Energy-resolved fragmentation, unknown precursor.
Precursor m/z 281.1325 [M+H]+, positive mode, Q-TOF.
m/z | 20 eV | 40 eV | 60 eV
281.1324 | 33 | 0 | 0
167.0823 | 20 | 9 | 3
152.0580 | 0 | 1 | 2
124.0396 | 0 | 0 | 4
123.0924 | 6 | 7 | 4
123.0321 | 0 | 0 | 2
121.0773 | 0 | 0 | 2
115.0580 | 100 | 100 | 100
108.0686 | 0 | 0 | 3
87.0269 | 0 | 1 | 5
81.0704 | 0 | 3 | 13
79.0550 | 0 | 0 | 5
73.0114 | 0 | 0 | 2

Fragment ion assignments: 167.0823 C8H11N2O2+; 115.0580 C6H11S+; 81.0704 C6H9+. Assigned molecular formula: C14H20N2O2S. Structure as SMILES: CN(C)c1cc(C(=O)OCC2CCSCC2)ccn1.
